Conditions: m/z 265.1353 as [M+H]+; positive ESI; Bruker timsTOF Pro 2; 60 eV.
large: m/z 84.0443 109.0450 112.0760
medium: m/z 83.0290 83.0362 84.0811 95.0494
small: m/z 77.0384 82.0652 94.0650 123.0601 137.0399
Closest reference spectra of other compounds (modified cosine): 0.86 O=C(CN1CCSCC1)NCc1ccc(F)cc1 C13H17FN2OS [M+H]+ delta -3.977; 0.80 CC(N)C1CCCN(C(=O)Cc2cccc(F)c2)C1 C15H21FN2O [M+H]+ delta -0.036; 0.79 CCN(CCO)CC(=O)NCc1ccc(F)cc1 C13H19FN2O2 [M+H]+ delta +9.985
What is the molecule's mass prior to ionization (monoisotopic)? 264.1274
Which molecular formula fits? C14H17FN2O2
What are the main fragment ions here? 137.0399 C8H6FO+; 112.0760 C6H10NO+; 109.0450 C7H6F+; 95.0494 C6H7O+; 94.0650 C6H8N+; 84.0811 C5H10N+; 84.0443 C4H6NO+; 83.0362 C4H5NO+
RDB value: 7
Please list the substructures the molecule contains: amide, lactam, benzene ring, aryl fluoride
Connectivity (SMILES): CCN1CC(NC(=O)c2ccc(C)c(F)c2)CC1=O
